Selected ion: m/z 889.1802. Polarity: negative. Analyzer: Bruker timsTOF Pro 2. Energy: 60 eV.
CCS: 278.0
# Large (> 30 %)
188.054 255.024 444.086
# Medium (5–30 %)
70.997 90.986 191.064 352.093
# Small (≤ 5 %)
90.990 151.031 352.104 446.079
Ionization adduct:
[2M-H]-
Monoisotopic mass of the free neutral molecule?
445.0930
Q: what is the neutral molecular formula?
C21H20FN3O3S2
Ion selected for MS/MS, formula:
C42H39F2N6O6S4-
Peak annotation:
444.086 C21H19FN3O3S2-; 255.024 C10H8FN2O3S-; 188.054 C11H10NS-
Best-matching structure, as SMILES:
c1ccccc1Cc1nc(C)c(C(=O)Nc2ccc(F)c(N3CCCS3(=O)=O)c2)s1
